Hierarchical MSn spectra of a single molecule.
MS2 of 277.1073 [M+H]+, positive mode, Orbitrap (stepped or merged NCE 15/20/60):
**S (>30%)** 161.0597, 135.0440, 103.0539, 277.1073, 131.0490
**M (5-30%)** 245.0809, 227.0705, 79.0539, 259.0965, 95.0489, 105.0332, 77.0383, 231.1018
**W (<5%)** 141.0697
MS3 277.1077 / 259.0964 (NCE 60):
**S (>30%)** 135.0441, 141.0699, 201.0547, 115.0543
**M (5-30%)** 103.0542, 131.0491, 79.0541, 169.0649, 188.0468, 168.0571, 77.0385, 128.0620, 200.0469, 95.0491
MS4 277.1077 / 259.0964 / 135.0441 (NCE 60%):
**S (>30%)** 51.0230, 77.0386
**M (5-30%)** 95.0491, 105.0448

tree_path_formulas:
C15H17O5+, minus H2O gives C15H15O4+, minus C7H8O2 gives C8H7O2+
{"formula": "C15H16O5", "class": "Phenylpropanoids and polyketides > Kavalactones", "np_class": "Shikimates and Phenylpropanoids; Styrylpyrones; Kavalactones and derivatives", "smiles": "COC1=CC(=O)OC(CCc2ccc3c(c2)OCO3)C1", "name": "Dihydromethysticin", "main_genus": "Piper"}
